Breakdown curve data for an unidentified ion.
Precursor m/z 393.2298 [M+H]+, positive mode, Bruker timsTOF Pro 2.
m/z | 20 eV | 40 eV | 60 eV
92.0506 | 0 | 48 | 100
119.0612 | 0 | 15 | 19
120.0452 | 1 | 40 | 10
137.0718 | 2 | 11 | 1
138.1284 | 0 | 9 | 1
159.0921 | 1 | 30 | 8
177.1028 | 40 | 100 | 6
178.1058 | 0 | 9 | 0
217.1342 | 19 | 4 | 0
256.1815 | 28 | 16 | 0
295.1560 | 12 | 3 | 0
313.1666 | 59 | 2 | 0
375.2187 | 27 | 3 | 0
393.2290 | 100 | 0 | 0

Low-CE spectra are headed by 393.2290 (C23H29N4O2+); high-CE spectra are headed by 92.0506 (C6H6N+).
- Anyone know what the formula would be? C23H28N4O2
- What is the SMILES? Cc1cccc(C(=O)N2CC3(CCCC3)N(C(=O)c3cccc(C)n3)CC2C)n1
- Proposed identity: 8-methyl-6,9-bis(6-methylpyridine-2-carbonyl)-6,9-diazaspiro[4.5]decane
